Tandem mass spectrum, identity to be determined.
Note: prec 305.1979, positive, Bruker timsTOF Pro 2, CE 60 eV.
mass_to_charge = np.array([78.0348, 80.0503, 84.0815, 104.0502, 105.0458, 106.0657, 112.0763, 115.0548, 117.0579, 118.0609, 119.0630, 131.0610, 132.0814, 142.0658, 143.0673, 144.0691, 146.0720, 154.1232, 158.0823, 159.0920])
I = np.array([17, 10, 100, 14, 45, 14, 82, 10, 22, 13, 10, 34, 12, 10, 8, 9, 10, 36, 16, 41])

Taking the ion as [M+H]+, the neutral mass is 305.1979 - 1.0073 = 304.1906 Da.
A 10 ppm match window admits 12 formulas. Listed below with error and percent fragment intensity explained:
C13H25FN4O3 -1.5 ppm, 60%
C16H24N4O2 +2.3 ppm, 93%
C14H29N2O3P -3.1 ppm, 54%
C9H21FN10O +7.4 ppm, 73%
Formula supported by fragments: C16H24N4O2, +2.3 ppm, RDBE 7.
With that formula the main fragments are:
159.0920 C10H11N2+, loss of C6H14N2O2
154.1232 C9H16NO+, loss of C7H9N3O
112.0763 C6H10NO+, loss of C10H15N3O
105.0458 C6H5N2+, loss of C10H20N2O2
84.0815 C5H10N+, loss of C11H15N3O2; tetrahydropyridinium (piperidine type)
Observed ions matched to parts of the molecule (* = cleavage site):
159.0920 *c1cccc(N2CCCC(*)C2)n1
154.1232 *CCCC(C*)NC(=O)C(C)C
84.0815 *C1CCCN(*)C1
The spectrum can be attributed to N-methyl-6-[3-(2-methylpropanamido)piperidin-1-yl]pyridine-2-carboxamide, C16H24N4O2, CNC(=O)c1cccc(N2CCCC(NC(=O)C(C)C)C2)n1.
